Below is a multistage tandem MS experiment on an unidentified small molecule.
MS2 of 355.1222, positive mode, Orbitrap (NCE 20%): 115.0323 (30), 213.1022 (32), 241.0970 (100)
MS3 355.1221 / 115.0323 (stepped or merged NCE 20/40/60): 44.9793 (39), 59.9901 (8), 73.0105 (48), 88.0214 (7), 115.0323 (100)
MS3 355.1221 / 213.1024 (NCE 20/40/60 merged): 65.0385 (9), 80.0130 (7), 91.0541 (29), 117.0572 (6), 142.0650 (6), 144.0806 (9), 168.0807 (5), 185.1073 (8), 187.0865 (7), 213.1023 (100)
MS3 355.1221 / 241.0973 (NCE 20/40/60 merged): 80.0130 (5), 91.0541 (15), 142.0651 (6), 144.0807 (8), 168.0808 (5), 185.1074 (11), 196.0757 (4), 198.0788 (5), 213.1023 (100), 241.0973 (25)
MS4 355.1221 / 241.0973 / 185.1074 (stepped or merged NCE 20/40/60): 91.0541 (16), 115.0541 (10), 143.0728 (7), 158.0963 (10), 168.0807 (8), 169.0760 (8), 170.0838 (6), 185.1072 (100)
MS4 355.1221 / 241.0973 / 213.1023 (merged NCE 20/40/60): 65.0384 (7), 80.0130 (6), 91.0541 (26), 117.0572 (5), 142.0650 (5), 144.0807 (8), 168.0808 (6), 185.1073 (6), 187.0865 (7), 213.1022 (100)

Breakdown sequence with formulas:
C18H19N4O2S+, minus C14H12N2O2 gives C4H7N2S+
C18H19N4O2S+, minus C5H6N2OS gives C13H13N2O+
C18H19N4O2S+, minus C4H6N2S gives C14H13N2O2+, minus C2O2 gives C12H13N2+
C18H19N4O2S+, minus C4H6N2S gives C14H13N2O2+, minus CO gives C13H13N2O+
Which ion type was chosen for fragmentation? [M+H]+
Assigned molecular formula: C18H18N4O2S
What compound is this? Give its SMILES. Cc1ccc(-c2ccc(=O)n(C(C)C(=O)Nc3ncc(C)s3)n2)cc1
